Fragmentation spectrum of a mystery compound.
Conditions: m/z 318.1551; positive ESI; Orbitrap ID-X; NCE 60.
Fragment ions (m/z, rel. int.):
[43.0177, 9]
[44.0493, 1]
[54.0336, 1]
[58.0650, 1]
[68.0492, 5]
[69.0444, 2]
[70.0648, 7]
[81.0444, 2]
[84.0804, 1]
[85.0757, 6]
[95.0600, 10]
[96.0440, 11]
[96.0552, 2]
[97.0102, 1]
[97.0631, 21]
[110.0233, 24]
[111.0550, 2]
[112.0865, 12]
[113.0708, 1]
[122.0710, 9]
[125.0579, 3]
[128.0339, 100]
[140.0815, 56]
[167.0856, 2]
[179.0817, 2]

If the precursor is [M+H]+, then M = 318.1551 - 1.0073 = 317.1478 Da.
A 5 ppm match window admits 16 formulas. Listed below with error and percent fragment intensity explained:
C9H20N9O2P +0.2 ppm, 65%
C10H20ClN9O -0.3 ppm, 56%
C13H21F2N5S -2.4 ppm, 62%
C15H19N5O3 -3.0 ppm, 100%
C13H18F3N5O +4.7 ppm, 56%
With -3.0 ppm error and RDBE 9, C15H19N5O3 fits the fragments better than the alternatives.
Assign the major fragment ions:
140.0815 C6H10N3O+, loss of C9H10N2O2
122.0710 C6H8N3+, loss of C9H12N2O3
112.0865 C5H10N3+, loss of C10H10N2O3
110.0233 C5H4NO2+, loss of C10H16N4O
97.0631 C4H7N3+, loss of C11H13N2O3
96.0440 C5H6NO+, loss of C10H14N4O2
95.0600 C5H7N2+, loss of C10H13N3O3
70.0648 C4H8N+, loss of C11H12N4O3; pyrrolinium (proline/pyrrolidine immonium)
43.0177 C2H3O+, loss of C13H17N5O2
Which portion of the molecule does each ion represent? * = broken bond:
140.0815 *Oc1cncc(N(C)C)n1
122.0710 *c1cncc(N(C)C)n1
110.0233 *C(=O)c1cc(C)on1
96.0440 *C(=O)N1CCC(*)C1
In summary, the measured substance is Cc1cc(C(=O)N2CCC(Oc3cncc(N(C)C)n3)C2)no1, of composition C15H19N5O3.
